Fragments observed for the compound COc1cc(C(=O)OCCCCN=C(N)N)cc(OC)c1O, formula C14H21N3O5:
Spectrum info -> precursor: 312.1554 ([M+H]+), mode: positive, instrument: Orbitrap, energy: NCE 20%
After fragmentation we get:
(72.081;12.3); (97.076;7.6) [C5H9N2+]; (114.103;42.4) [C5H12N3+]; (132.113;9.8) [C5H14N3O+]; (181.050;64.0) [C9H9O4+]; (295.129;2.9) [C14H19N2O5+]; (312.156;100.0) [C14H22N3O5+]
